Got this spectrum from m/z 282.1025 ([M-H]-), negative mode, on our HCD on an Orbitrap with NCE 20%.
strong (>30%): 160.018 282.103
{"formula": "C11H17N5O2S", "fragments": "160.018 C4H6N3O2S-", "smiles": "n1c(C)c(CNS(=O)(=O)c2ccnn2C)c(C)n1C"}
